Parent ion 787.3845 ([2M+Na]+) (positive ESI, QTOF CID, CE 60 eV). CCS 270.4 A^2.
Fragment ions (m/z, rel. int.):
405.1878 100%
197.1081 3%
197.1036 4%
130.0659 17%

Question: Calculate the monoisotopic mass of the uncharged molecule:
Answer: 382.1980
Question: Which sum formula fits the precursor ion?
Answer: C38H50F6N8NaO2+
Question: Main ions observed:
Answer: 405.1878 C19H25F3N4NaO+
Question: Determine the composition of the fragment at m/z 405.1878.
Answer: C19H25F3N4NaO+
Question: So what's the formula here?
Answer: C19H25F3N4O
Question: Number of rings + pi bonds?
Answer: 8
Question: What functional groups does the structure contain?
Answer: tertiary amine, urea, benzene ring, indole, piperidine, trifluoromethyl
Question: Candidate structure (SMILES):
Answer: CCN(Cc1ccc2[nH]ccc2c1)C(=O)NC1CCN(CC(F)(F)F)CC1
